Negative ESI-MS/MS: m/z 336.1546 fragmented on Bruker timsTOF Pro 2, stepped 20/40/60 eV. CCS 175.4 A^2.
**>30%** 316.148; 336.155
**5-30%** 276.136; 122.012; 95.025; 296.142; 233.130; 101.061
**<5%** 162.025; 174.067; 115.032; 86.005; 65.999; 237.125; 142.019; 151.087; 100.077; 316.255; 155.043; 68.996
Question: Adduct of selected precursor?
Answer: [M-H]-
Question: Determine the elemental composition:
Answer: C14H22F3N3O3
Question: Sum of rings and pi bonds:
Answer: 4
Question: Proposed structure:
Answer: CC(C)(C)C(=O)N1CCCC1C(=O)NCC(=O)NCC(F)(F)F
Question: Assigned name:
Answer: 2-{[1-(2,2-dimethylpropanoyl)pyrrolidin-2-yl]formamido}-N-(2,2,2-trifluoroethyl)acetamide
